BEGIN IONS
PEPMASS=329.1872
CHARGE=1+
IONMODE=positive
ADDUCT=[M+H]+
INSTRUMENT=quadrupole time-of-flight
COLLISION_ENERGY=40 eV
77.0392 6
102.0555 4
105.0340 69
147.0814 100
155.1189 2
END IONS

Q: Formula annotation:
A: C19H24N2O3
Q: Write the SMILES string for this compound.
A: O=C(NC1CN(C(=O)C2(c3ccccc3)CCCO2)C1)C1CCC1
